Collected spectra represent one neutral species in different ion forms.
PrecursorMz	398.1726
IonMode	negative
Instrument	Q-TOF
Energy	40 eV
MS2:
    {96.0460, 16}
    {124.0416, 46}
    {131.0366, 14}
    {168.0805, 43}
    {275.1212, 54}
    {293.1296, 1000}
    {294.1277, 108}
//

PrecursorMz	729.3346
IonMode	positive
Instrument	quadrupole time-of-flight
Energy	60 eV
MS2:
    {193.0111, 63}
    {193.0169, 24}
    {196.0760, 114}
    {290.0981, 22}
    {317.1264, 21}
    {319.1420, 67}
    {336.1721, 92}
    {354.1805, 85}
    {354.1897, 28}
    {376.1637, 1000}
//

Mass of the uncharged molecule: 353.1744 from 398.1726 as [M+HCOO]-; 353.1727 from 729.3346 as [2M+Na]+.
What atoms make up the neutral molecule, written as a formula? C20H23N3O3. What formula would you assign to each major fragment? from the [2M+Na]+ precursor, 376.1637 C20H23N3NaO3+, 319.1420 C18H20N2NaO2+, 196.0760 C13H10NO+. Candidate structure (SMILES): OC1(CC(N)=O)CCCN(C(=O)c2cncc(-c3ccc(C)cc3)c2)C1.
